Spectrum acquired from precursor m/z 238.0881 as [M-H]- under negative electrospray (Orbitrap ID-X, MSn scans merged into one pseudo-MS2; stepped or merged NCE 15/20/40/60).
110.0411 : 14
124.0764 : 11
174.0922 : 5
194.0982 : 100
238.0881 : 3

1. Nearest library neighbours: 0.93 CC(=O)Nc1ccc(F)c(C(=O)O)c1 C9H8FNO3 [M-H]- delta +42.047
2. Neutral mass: 239.0958
3. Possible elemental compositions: C9H19Cl2N3 (-0.9 ppm), C12H14FNO3 (-1.7 ppm), C7H15ClFN5O (+1.9 ppm); 7 CHNOPSFCl formulas within 5 ppm
4. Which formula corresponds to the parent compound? C12H14FNO3
5. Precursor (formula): C12H13FNO3-
6. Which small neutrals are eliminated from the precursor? CO2 (carbon dioxide) to 194.0982
7. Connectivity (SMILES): CC(C)(C)C(=O)Nc1ccc(F)c(C(=O)O)c1
